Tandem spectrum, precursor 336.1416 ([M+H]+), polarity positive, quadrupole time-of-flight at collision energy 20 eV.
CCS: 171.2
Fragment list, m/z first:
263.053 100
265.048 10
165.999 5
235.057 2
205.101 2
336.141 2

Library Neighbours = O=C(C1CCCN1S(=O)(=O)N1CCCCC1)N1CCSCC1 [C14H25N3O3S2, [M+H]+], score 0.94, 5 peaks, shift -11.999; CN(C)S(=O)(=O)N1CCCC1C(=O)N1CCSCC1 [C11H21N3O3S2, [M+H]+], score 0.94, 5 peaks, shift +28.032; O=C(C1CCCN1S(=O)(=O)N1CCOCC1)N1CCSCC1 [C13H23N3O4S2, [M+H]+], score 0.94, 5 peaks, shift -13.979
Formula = C13H25N3O3S2
Fragments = 263.053 C9H15N2O3S2+
Smiles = CCN(CC)S(=O)(=O)N1CCCC1C(=O)N1CCSCC1
